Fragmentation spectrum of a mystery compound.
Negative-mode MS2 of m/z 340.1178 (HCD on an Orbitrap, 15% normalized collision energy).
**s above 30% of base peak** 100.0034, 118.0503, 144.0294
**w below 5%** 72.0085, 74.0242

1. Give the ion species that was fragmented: [M-H]-
2. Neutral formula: C19H19NO5
3. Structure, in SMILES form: CC(O)C(NC(=O)OCC1c2ccccc2-c2ccccc21)C(=O)O
4. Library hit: Fmoc-D-allo-Thr-OH
